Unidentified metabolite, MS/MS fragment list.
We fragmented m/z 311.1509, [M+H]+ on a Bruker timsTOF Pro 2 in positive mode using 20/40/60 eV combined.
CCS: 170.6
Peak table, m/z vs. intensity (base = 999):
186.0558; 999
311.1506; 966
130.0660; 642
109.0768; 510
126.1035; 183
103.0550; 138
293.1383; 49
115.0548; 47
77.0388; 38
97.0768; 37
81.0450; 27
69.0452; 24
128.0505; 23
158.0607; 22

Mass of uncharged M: 310.1430. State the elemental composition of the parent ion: C17H19N4O2+. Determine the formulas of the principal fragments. 186.0558 C11H8NO2+, 130.0660 C9H8N+, 126.1035 C6H12N3+, 109.0768 C6H9N2+, 97.0768 C5H9N2+, 77.0388 C6H5+. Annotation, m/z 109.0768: C6H9N2+. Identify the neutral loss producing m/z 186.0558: C6H11N3. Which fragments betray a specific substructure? 77.0388 = phenyl. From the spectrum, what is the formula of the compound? C17H18N4O2. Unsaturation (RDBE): 11. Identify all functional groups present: amide, phenol, benzene ring, pyridine, imidazole. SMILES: Cc1c(C(=O)NCC(C)c2ncc[nH]2)c(O)nc2ccccc12.
